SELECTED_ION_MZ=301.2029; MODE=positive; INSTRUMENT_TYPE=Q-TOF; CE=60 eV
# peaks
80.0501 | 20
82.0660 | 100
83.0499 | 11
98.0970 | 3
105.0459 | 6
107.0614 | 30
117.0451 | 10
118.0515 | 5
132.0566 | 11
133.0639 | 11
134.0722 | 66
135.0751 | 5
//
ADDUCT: [M+H]+
FORMULA: C17H24N4O
SMILES: CC(C)n1cc2cc(NC(=O)CC3CCNCC3)ccc2n1
